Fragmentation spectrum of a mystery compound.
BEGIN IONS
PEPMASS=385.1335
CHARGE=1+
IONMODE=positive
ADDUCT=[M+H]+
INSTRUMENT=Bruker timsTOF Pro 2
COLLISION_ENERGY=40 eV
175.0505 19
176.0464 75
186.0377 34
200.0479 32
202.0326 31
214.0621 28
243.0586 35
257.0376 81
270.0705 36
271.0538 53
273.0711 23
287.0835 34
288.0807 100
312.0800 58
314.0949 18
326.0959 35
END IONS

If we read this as [M+H]+, the neutral should be 385.1335 - 1.0073 = 384.1262 Da.
Mass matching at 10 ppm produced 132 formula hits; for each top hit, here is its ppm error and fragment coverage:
C12H20N10OS2 -0.2 ppm, 92%
C10H22FN8O3PS +1.3 ppm, 100%
C19H20N4O3S +1.6 ppm, 100%
C17H22FN2O5P +3.1 ppm, 100%
Tied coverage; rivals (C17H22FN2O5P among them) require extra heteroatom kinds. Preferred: C19H20N4O3S, +1.6 ppm, RDBE 12.
Key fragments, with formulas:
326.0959 C17H16N3O2S+, loss of C2H5NO
312.0800 C16H14N3O2S+, loss of C3H7NO
288.0807 C14H14N3O2S+, loss of C5H7NO
271.0538 C14H11N2O2S+, loss of C5H10N2O
270.0705 C14H12N3OS+, loss of C5H9NO2
257.0376 C13H9N2O2S+, loss of C6H12N2O
176.0464 C8H6N3O2+, loss of C11H15NOS
Assigned: N-(1-acetylazetidin-3-yl)-6-(2,5-dimethylthiophen-3-yl)-3-methyl-[1,2]oxazolo[5,4-b]pyridine-4-carboxamide / C19H20N4O3S / c1(C)sc(C)cc1-c1cc(C(=O)NC2CN(C(C)=O)C2)c2c(C)noc2n1
